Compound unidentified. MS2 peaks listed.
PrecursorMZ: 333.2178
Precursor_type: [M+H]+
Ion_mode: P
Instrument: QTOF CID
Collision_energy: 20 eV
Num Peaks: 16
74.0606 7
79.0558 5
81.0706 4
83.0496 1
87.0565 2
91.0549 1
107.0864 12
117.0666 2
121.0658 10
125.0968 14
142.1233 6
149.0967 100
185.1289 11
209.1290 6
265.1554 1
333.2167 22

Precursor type [M+H]+; M(neutral) = 333.2178 - 1.0073 = 332.2105 Da.
Mass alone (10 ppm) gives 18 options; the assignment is C19H28N2O3, error +1.6 ppm, RDBE 7.
Fragment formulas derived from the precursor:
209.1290 C11H17N2O2+, loss of C8H12O
185.1289 C9H17N2O2+, loss of C10H12O
149.0967 C10H13O+, loss of C9H16N2O2
142.1233 C8H16NO+, loss of C11H13NO2
125.0968 C8H13O+, loss of C11H16N2O2
121.0658 C8H9O+, loss of C11H20N2O2
107.0864 C8H11+, loss of C11H18N2O3
79.0558 C6H7+, loss of C13H22N2O3
74.0606 C3H8NO+, loss of C16H21NO2
Suggested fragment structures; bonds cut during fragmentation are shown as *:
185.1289 *NC(=O)NC1CCOC(C2CC2)C1
149.0967 *C(C)c1ccc(OCC)cc1
142.1233 *NC1CCOC(C2CC2)C1
125.0968 *C1CCOC(C2CC2)C1
Compound: CCOc1ccc(C(C)NC(=O)NC2CCOC(C3CC3)C2)cc1; Formula: C19H28N2O3
The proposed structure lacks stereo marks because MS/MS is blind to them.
